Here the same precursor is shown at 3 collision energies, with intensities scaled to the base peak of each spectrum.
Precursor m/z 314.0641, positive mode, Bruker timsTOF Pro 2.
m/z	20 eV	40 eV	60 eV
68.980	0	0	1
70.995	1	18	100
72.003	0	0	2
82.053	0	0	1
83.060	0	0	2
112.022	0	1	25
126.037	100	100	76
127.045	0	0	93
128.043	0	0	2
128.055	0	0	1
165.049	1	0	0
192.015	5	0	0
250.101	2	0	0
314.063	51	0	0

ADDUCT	[M+H]+
FRAGMENTS	127.045 C6H9NS+, 126.037 C6H8NS+, 112.022 C5H6NS+
FORMULA	C12H15N3O3S2
NAME	5-cyclopropyl-3-{[(2-ethyl-1,3-thiazol-4-yl)methanesulfonyl]methyl}-1,2,4-oxadiazole
SMILES	CCc1nc(CS(=O)(=O)Cc2noc(C3CC3)n2)cs1
